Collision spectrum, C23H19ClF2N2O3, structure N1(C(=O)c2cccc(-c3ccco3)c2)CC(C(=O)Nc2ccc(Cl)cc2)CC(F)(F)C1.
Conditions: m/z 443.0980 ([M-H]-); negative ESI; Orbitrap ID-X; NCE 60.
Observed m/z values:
30-100% at m/z 41.9982; 106.0295; 126.0112; 143.0499; 195.0810; 222.0917; 223.0758; 250.0864.
